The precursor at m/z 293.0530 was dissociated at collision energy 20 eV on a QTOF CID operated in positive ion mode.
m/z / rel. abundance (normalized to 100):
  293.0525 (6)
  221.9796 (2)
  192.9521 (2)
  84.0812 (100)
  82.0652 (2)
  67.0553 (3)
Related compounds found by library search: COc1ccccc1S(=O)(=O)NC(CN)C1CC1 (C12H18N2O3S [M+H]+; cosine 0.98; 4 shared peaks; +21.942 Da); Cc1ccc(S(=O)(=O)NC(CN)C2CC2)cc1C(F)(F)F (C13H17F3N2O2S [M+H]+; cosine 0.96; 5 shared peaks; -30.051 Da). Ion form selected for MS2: [M+H]+. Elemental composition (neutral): C11H14ClFN2O2S. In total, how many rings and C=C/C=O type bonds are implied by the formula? 5. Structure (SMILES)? NCC(NS(=O)(=O)c1cc(F)ccc1Cl)C1CC1.
